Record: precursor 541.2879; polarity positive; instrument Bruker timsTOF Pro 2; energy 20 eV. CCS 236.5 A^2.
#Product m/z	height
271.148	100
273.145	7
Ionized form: [2M+H]+. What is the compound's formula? C13H22N2O2S.
